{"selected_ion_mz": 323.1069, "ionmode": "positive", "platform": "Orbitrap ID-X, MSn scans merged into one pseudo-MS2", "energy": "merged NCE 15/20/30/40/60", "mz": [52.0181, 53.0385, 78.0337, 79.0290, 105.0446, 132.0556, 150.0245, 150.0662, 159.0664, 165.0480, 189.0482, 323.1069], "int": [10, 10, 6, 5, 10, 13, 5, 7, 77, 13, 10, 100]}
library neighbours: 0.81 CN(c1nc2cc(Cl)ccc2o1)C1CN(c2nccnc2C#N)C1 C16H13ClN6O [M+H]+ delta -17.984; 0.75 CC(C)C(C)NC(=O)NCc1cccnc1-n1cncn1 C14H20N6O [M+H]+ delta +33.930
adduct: [M+H]+
formula: C16H14N6S
precursor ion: C16H15N6S+
rdbe: 13
groups: nitrile, benzene ring, thiazole
smiles: CN(c1nc2ccccc2s1)C1CN(c2nccnc2C#N)C1
